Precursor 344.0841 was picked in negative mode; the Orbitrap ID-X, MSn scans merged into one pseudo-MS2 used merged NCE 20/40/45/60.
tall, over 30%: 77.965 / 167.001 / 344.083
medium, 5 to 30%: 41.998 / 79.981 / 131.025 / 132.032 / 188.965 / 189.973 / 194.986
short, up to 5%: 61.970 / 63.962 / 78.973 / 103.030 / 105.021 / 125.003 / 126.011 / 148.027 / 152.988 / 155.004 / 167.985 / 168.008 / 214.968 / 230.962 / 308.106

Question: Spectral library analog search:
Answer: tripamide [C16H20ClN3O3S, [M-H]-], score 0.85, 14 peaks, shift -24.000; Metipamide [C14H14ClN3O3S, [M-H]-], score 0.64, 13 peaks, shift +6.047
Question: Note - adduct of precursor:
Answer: [M-H]-
Question: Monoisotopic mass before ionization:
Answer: 345.0914
Question: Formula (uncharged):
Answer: C14H20ClN3O3S
Question: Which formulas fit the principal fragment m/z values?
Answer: 167.001 C7H4ClN2O-, 131.025 C7H3N2O-, 77.965 NO2S-
Question: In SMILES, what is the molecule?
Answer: CC1CCCC(C)N1NC(=O)c1ccc(Cl)c(S(N)(=O)=O)c1
Question: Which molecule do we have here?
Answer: clopamide
